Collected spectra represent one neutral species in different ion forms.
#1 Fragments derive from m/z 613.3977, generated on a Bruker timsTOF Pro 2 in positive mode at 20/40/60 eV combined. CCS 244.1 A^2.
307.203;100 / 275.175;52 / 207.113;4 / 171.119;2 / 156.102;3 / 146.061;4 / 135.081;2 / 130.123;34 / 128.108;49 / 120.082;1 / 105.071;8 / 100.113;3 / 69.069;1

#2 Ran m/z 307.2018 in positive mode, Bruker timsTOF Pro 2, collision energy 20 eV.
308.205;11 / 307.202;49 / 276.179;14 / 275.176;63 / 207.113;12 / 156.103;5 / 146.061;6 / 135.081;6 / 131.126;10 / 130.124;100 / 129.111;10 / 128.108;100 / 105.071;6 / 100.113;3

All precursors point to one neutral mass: 306.1952 from 613.3977 as [2M+H]+; 306.1945 from 307.2018 as [M+H]+.
Q: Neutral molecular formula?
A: C17H26N2O3
Q: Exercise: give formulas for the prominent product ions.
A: from the [2M+H]+ precursor, 307.203 C17H27N2O3+; 275.175 C16H23N2O2+; 130.123 C7H16NO+; 128.108 C7H14NO+; 105.071 C8H9+
Q: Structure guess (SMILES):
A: CCC1(C)CN(C(=O)NCc2cccc(COC)c2)CCO1
Q: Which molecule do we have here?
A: 2-ethyl-N-{[3-(methoxymethyl)phenyl]methyl}-2-methylmorpholine-4-carboxamide
